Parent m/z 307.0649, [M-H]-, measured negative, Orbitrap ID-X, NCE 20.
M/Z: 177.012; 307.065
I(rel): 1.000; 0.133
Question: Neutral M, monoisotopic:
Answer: 308.0732
Question: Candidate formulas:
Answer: C17H13N2O2P (+2.3 ppm), C8H11ClF2N8O (+3.0 ppm), C16H12N4OS (-3.3 ppm), C16H9FN4O2 (+4.0 ppm), C8H14ClFN8S (-4.2 ppm); 33 CHNOPSFCl formulas within 5 ppm
Question: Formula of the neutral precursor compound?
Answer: C16H12N4OS
Question: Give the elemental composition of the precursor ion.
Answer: C16H11N4OS-
Question: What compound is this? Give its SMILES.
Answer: O=c1nc(SCc2nc3ccccc3[nH]2)[nH]c2ccccc12
